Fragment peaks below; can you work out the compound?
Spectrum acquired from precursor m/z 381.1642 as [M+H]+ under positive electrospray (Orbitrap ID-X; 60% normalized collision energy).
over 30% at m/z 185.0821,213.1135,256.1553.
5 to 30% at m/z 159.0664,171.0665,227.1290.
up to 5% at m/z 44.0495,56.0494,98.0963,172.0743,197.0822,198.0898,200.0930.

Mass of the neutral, [M+H]+ basis: 381.1642 - 1.0073 = 380.1569 Da
54 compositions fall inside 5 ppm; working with C17H19F3N6O (-0.8 ppm; RDBE 10).
Given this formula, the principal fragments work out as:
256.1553 C14H18N5+, loss of C3H2F3NO
227.1290 C13H15N4+, loss of C4H5F3N2O
213.1135 C12H13N4+, loss of C5H7F3N2O
185.0821 C10H9N4+, loss of C7H11F3N2O
171.0665 C9H7N4+, loss of C8H13F3N2O
What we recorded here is Upadacitinib, with formula C17H19F3N6O and SMILES CCC1CN(C(=O)NCC(F)(F)F)CC1c1cnc2cnc3[nH]ccc3n12.
